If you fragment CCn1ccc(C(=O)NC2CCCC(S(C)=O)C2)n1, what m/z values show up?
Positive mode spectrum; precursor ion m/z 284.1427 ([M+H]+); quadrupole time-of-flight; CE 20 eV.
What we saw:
123.056; 18 / 140.083; 23 / 220.146; 100 / 284.144; 11
Ion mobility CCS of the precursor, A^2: 163.5
